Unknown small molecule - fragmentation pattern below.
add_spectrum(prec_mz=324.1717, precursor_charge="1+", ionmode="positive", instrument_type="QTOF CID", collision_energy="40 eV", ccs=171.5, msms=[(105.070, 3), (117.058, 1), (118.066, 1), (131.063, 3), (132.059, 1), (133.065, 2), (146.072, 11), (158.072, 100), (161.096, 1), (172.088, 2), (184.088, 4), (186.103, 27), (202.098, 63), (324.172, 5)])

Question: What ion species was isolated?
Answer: [M+H]+
Question: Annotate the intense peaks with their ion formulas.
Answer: 202.098 C11H12N3O+, 186.103 C11H12N3+, 184.088 C11H10N3+, 158.072 C9H8N3+, 146.072 C8H8N3+
Question: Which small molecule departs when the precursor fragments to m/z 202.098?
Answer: C8H10O
Question: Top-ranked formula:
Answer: C19H21N3O2
Question: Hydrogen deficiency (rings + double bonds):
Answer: 11
Question: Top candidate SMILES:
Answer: CCc1cccc(OCC(O)Cn2nccc2-c2cccnc2)c1
